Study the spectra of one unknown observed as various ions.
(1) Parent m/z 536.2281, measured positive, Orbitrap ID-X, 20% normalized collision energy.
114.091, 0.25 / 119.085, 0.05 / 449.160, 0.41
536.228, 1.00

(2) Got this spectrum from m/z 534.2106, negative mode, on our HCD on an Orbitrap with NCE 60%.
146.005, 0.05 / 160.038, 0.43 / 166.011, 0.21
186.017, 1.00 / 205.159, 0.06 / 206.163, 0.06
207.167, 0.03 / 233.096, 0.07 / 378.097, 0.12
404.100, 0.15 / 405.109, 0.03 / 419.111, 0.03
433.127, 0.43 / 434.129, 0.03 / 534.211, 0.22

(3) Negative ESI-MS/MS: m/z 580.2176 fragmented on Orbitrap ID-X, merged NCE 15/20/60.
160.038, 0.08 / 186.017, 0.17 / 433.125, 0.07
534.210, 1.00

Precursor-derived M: 535.2208 from 536.2281 as [M+H]+, 535.2179 from 534.2106 as [M-H]-, 535.2194 from 580.2176 as [M+HCOO]-.
1. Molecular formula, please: C29H28F3N5O2
2. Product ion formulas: from the [M-H]- precursor, 186.017 C8H3F3NO-, 166.011 C8H2F2NO-, 160.038 C7H5F3N-, 146.005 C8HFNO-
3. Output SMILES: Cc1ccc(C(=O)Nc2cccc(C(F)(F)F)c2)cc1-c1ccc2nc(NCCN3CCOCC3)ncc2c1
4. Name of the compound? AMG-47a
